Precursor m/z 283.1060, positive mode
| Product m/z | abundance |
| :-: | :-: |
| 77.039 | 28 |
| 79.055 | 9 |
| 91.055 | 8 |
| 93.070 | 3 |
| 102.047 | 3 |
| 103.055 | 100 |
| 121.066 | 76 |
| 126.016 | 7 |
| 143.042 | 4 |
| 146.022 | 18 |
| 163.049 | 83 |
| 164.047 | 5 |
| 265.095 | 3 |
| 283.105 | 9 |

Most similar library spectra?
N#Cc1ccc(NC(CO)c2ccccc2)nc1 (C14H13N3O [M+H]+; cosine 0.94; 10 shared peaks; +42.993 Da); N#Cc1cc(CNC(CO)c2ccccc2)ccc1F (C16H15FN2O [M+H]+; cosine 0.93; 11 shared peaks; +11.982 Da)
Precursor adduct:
[M+H]+
Formulas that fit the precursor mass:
C14H13F3N2O (+2.6 ppm), C14H16F2N2S (-5.3 ppm), C8H15F5N2O3 (-5.5 ppm), C11H14N4O5 (+8.2 ppm), C9H14N8OS (-8.5 ppm); 33 CHNOPSFCl formulas within 10 ppm
Molecular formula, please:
C14H13F3N2O
Peak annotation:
265.095 C14H12F3N2+, 163.049 C6H6F3N2+, 146.022 C6H3F3N+, 121.066 C8H9O+, 93.070 C7H9+
Parent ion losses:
H2O (water) to 265.095
Chemical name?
(2S)-2-phenyl-2-{[5-(trifluoromethyl)pyridin-2-yl]amino}ethan-1-ol
Can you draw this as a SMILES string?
OCC(Nc1ccc(C(F)(F)F)cn1)c1ccccc1
Which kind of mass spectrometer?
Bruker timsTOF Pro 2
CE:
20/40/60 eV combined
